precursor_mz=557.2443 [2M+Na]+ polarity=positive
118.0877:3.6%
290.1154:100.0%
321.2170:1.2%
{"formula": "C14H18FNO3", "smiles": "O=C(CO)N1CCCC(OCc2ccccc2F)C1", "instrument": "Bruker timsTOF Pro 2", "collision_energy": "stepped 20/40/60 eV", "ccs": "226.8"}
